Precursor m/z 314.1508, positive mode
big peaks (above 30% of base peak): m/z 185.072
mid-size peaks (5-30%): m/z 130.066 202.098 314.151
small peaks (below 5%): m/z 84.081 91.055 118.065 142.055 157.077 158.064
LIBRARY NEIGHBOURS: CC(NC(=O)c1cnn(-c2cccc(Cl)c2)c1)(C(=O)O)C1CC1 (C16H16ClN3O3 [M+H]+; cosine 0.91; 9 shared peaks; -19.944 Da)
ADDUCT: [M+H]+
NEUTRAL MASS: 313.1426
CANDIDATE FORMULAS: C17H19N3O3 (+2.8 ppm), C12H25FNO5P (-6.1 ppm), C11H24ClN3O5 (+9.8 ppm); 34 CHNOPSFCl formulas within 10 ppm
FORMULA: C17H19N3O3
FRAGMENTS: 202.098 C11H12N3O+; 185.072 C11H9N2O+; 157.077 C10H9N2+; 91.055 C7H7+; 84.081 C5H10N+
SMILES: c1cccc(C)c1-n1cc(C(=O)NC(C)(C(=O)O)C2CC2)cn1
NAME: 2-cyclopropyl-2-{[1-(2-methylphenyl)-1H-pyrazol-4-yl]formamido}propanoic acid
INSTRUMENT: Bruker timsTOF Pro 2
COLLISION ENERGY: 20/40/60 eV combined
CCS: 179.2
